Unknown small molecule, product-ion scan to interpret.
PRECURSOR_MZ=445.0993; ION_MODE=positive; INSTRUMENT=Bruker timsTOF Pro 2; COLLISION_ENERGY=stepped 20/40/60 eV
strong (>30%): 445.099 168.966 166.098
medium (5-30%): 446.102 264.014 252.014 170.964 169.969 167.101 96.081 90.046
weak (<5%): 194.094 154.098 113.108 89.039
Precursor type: [M+H]+
Deduce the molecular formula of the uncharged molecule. C19H21BrN6O2
Structure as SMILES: O=C(Cn1nc2n(c1=O)CCCCC2)Nc1ccnn1Cc1cccc(Br)c1
